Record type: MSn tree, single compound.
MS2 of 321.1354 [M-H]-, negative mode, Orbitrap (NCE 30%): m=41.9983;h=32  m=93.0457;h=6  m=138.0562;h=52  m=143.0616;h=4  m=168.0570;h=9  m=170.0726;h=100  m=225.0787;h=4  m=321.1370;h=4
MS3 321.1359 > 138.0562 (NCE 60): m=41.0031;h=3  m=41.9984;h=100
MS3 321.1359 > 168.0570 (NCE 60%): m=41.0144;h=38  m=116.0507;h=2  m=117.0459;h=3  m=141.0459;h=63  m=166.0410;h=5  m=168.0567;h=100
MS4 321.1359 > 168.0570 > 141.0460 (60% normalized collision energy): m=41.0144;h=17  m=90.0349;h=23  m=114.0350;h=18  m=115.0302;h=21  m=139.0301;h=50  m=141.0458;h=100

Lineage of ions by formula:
C18H17N4O2- -(C11H9N3)-> C7H8NO2-
C18H17N4O2- -(C8H11NO2)-> C10H6N3- -(CHN)-> C9H5N2-
What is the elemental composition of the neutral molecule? C18H18N4O2
Can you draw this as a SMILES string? Cc1cc(C(=O)N2CCc3[nH]cnc3C2c2cccnc2)oc1C
